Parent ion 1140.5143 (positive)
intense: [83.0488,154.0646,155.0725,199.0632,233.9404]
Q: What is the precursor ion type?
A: [M+H]+
Q: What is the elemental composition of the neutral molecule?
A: C20H14I6N2O6
Q: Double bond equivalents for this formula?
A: 12
Q: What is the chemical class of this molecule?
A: Benzenoids > Benzene and substituted derivatives > Benzoic acids and derivatives
Q: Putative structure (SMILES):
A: O=C(CCCCC(=O)Nc1c(I)cc(I)c(C(=O)O)c1I)Nc1c(I)cc(I)c(C(=O)O)c1I
Q: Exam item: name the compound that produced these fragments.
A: Iodipamide
Q: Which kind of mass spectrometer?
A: Orbitrap ID-X
Q: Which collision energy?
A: 60% (normalized)
